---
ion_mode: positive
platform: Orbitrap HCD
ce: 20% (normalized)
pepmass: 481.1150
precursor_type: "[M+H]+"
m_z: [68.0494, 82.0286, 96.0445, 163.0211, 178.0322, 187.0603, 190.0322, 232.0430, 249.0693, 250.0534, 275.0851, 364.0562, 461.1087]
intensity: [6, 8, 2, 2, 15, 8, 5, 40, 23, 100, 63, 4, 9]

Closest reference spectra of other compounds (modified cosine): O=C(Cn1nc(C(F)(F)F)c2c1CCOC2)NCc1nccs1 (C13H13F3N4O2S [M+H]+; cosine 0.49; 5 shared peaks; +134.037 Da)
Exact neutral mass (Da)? 480.1079
Formula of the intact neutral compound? C21H19F3N4O4S
Which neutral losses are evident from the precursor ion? FH (hydrogen fluoride) to 461.1087
Structure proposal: Cc1cc(CSc2ccccc2C(=O)NCCNc2ccc(C(F)(F)F)cc2[N+](=O)[O-])on1
